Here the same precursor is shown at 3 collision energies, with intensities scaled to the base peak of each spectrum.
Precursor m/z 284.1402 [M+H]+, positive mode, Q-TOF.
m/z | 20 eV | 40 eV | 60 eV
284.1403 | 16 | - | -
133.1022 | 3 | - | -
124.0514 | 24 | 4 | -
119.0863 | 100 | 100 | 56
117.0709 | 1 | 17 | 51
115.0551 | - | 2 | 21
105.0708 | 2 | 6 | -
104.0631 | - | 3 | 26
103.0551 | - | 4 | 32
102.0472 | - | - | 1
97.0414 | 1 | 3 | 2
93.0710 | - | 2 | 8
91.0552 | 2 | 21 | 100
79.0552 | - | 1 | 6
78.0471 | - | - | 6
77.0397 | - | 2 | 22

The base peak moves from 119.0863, C9H11+, at the lowest energy to 91.0552, C7H7+, at the highest.
{"fragments": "124.0514 C5H6N3O+, 119.0863 C9H11+, 117.0709 C9H9+, 115.0551 C9H7+, 104.0631 C8H8+, 103.0551 C8H7+, 91.0552 C7H7+, 77.0397 C6H5+", "formula": "C16H17N3O2", "smiles": "Cc1ccccc1C(C)Cc1nc(-c2ncoc2C)no1"}
